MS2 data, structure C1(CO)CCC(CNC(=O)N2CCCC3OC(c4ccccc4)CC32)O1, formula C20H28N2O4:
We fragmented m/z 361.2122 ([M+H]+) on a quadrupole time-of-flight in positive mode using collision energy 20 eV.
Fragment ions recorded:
* 100.0765 -> 264 <C5H10NO+>
* 124.0762 -> 21 <C7H10NO+>
* 132.1026 -> 32 <C6H14NO2+>
* 202.1236 -> 305 <C13H16NO+>
* 204.1388 -> 151 <C13H18NO+>
* 212.1080 -> 29 <C14H14NO+>
* 230.1181 -> 116 <C14H16NO2+>
* 257.1503 -> 177 <C12H21N2O4+>
* 361.2129 -> 1000 <C20H29N2O4+>
